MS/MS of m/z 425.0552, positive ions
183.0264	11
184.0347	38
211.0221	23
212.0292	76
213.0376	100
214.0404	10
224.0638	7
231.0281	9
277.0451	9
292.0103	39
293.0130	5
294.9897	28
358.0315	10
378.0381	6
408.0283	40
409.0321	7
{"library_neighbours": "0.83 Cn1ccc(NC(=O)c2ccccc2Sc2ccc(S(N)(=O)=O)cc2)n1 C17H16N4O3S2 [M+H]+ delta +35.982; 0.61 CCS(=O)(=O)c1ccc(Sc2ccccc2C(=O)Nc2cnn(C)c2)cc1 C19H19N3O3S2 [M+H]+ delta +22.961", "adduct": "[M+H]+", "neutral_mass": "424.0475", "candidate_formulas": "C11H19ClF5O7P (+0.5 ppm), C17H14F2N4O3S2 (+0.9 ppm), C15H18ClFN2O7S (-6.6 ppm); 326 CHNOPSFCl formulas within 10 ppm", "formula": "C17H14F2N4O3S2", "fragments": "408.0283 C17H12F2N3O3S2+, 358.0315 C16H12N3O3S2+, 292.0103 C13H10NO3S2+, 183.0264 C12H7S+", "smiles": "NS(=O)(=O)c1ccc(Sc2ccccc2C(=O)Nc2cnn(C(F)F)c2)cc1", "instrument": "Bruker timsTOF Pro 2", "collision_energy": "stepped 20/40/60 eV", "ccs": "190.9"}
